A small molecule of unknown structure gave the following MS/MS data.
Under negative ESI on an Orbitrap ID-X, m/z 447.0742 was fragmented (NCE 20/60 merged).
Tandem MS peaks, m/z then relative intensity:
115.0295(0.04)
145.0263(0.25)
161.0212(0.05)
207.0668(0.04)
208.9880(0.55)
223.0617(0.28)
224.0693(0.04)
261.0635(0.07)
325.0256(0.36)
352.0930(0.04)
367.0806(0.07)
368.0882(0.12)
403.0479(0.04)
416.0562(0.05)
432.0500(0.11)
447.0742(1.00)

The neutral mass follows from [M-H]- as 447.0742 + 1.0073 = 448.0815 Da.
At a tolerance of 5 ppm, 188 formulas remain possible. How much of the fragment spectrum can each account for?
C18H12N10O3S 0.0 ppm, 100%
C19H17ClF4N2O4 +0.4 ppm, 100%
C20H15F3N4O3S -0.5 ppm, 100%
Fragment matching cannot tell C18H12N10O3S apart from C20H15F3N4O3S; the correct formula is C20H15F3N4O3S (-0.5 ppm, RDBE 14).
Interpretation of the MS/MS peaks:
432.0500 C19H11F3N4O3S-, loss of a methyl radical (CH3)
416.0562 C19H11F3N4O2S-, loss of CH3O
403.0479 C18H10F3N4O2S-, loss of C2H4O
145.0263 C7H4F3-, loss of C13H10N4O3S
Observed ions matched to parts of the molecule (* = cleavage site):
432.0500 *Oc1ccc2nc(-c3ccc(NS(=O)(=O)c4cccc(C(F)(F)F)c4)cc3)cn2n1
416.0562 *c1ccc2nc(-c3ccc(NS(=O)(=O)c4cccc(C(F)(F)F)c4)cc3)cn2n1
145.0263 *c1cccc(C(F)(F)F)c1
Solution: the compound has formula C20H15F3N4O3S and SMILES COc1ccc2nc(-c3ccc(NS(=O)(=O)c4cccc(C(F)(F)F)c4)cc3)cn2n1.
